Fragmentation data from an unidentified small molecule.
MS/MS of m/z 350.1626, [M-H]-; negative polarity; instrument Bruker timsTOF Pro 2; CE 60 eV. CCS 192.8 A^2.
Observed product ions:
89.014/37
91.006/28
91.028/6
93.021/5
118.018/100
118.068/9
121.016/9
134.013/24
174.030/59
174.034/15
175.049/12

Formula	C19H21N5O2
Smiles	c12cc(C(=O)NCC3CCN(C)C3c3cccnc3)cnc1onc2C
